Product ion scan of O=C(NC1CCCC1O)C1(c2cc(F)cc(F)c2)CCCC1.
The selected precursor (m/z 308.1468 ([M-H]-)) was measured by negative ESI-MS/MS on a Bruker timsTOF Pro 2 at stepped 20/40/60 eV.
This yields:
113.021:3;126.056:12;153.052:16;179.068:15;181.083:100;308.147:23
Collision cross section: 171.0
